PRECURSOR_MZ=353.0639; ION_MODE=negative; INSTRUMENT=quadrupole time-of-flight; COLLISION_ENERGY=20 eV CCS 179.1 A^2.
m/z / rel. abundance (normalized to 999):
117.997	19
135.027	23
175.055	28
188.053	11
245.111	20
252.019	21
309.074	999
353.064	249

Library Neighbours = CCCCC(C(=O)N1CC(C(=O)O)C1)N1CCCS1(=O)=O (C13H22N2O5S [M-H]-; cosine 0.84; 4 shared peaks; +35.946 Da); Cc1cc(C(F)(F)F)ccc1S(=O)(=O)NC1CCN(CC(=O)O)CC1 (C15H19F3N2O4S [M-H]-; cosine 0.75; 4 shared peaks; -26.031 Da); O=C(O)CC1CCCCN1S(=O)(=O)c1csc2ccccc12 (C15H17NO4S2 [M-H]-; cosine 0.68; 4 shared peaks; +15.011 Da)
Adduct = [M-H]-
Candidate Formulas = C15H18N2O4S2 (+1.1 ppm), C14H23ClO4S2 (-4.1 ppm), C17H16F2O4S (-7.2 ppm); 138 CHNOPSFCl formulas within 10 ppm
Formula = C15H18N2O4S2
Fragments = 309.074 C14H17N2O2S2-
Groups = carboxylic acid; tertiary amine; sulfonamide; benzene ring; thiophene
Smiles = O=C(O)CN1CCCN(S(=O)(=O)c2csc3ccccc23)CC1
Name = 2-[4-(1-benzothiophene-3-sulfonyl)-1,4-diazepan-1-yl]acetic acid
